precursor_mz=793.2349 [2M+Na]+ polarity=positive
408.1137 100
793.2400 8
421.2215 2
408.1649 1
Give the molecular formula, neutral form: C20H17F2N3O3. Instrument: Bruker timsTOF Pro 2. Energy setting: 20 eV. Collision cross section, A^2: 284.2.
